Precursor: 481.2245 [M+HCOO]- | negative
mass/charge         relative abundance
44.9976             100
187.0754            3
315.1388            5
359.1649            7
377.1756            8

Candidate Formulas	C24H33FO6 (+0.4 ppm), C19H37ClN4O3S (-2.7 ppm), C18H34F5N2O2P (-3.5 ppm); 61 CHNOPSFCl formulas within 5 ppm
Formula	C24H33FO6
Precursor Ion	C25H34FO8-
Smiles	CC1(C)OC2CC3C4CC(F)C5=CC(=O)CCC5(C)C4C(O)CC3(C)C2(C(=O)CO)O1
Name	flurandrenolide
Instrument	Orbitrap ID-X
Collision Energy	30% (normalized)
